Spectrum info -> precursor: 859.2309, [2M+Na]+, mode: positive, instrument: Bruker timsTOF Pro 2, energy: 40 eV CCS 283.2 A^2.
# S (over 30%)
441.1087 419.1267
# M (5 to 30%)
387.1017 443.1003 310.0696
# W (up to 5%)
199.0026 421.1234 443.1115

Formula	C20H22N2O6S
Groups	ester; amide; phenol; methoxy; sulfonamide; benzene ring; piperidine
Smiles	COC(=O)c1ccccc1S(=O)(=O)N1CCC(C(=O)Nc2cccc(O)c2)CC1
